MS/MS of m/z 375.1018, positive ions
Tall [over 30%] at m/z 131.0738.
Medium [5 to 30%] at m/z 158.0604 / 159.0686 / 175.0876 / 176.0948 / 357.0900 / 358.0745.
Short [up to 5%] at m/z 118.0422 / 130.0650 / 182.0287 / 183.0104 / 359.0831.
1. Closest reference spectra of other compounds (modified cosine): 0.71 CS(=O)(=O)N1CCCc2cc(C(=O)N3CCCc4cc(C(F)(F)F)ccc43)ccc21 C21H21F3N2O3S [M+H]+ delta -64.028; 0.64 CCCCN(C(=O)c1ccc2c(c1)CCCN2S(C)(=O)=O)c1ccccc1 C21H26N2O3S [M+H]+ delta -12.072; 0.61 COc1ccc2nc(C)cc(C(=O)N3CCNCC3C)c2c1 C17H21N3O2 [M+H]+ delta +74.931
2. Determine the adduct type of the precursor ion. [M+H]+
3. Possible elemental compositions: C11H21ClF5N2O2P (-1.1 ppm), C18H18N2O5S (+2.4 ppm), C10H22N4O7S2 (+4.1 ppm), C11H21ClFN4O5P (+6.2 ppm), C11H18F4N6S2 (-6.8 ppm); 145 CHNOPSFCl formulas within 10 ppm
4. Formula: C18H18N2O5S
5. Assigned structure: c1(C)ccc(S(=O)(=O)N2CCCc3cc(C(N)=O)ccc32)cc1C(=O)O
6. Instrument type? Bruker timsTOF Pro 2
7. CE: 40 eV
8. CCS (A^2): 179.0
